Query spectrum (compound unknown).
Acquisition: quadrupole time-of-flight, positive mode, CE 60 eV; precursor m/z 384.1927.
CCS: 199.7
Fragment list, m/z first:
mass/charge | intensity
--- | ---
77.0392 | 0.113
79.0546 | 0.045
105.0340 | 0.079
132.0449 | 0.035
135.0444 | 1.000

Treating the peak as [M+H]+ leaves a neutral of 384.1927 - 1.0073 = 383.1854 Da.
formula_candidates=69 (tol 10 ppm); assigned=C21H25N3O4; error=+2.4 ppm; rdbe=11
Annotated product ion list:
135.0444 C8H7O2+, loss of C13H19N3O2; methylenedioxybenzyl or methoxybenzoyl
132.0449 C8H6NO+, loss of C13H20N2O3
105.0340 C7H5O+, loss of C14H21N3O3; benzoyl
79.0546 C6H7+, loss of C15H19N3O4
77.0392 C6H5+, loss of C15H21N3O4; phenyl
Here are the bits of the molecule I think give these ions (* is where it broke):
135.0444 *Cc1ccc2c(c1)OCO2
105.0340 *C(=O)c1ccccc1*
79.0546 *c1ccccc1*
77.0392 *c1ccccc1*
Correct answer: CC(C)(C)NC(=O)c1ccccc1NCC(=O)NCc1ccc2c(c1)OCO2 with formula C21H25N3O4
